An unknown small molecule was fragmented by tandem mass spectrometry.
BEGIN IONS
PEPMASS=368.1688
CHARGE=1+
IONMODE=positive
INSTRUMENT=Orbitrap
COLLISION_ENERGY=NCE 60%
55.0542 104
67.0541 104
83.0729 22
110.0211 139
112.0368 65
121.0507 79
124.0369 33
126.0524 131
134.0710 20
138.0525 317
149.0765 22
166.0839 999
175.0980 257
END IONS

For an [M+H]+ ion, the uncharged species has mass 368.1688 - 1.0073 = 367.1615 Da.
Accurate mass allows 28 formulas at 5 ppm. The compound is C17H20F3N5O (-1.3 ppm, 9 rings plus double bonds).
Here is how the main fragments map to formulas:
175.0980 C9H11N4+, loss of C8H10F3NO
166.0839 C7H11F3N+, loss of C10H10N4O
138.0525 C5H7F3N+, loss of C12H14N4O
126.0524 C4H7F3N+, loss of C13H14N4O
110.0211 C3H3F3N+, loss of C14H18N4O
67.0541 C5H7+, loss of C12H14F3N5O
55.0542 C4H7+, loss of C13H14F3N5O
These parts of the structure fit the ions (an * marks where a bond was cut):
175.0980 *Nc1cccc(-c2ncn(C)n2)c1
166.0839 *C1CCCN(CC(F)(F)F)C1
Structure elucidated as Cn1cnc(-c2cccc(NC(=O)C3CCCN(CC(F)(F)F)C3)c2)n1; its formula is C17H20F3N5O.
